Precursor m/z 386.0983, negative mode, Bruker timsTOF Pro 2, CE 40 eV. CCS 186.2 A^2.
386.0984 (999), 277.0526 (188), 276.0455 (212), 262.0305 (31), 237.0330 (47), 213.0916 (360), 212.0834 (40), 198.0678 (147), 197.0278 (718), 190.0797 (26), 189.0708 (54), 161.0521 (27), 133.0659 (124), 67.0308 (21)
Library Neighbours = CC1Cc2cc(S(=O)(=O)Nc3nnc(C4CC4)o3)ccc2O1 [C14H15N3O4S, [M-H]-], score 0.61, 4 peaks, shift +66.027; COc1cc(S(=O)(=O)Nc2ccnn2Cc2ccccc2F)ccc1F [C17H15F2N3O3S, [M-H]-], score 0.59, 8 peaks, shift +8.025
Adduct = [M-H]-
Formula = C19H18FN3O3S
Groups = sulfonamide; benzene ring; pyrazole; aryl fluoride
Smiles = CC1Cc2cc(S(=O)(=O)Nc3ccnn3Cc3ccc(F)cc3)ccc2O1
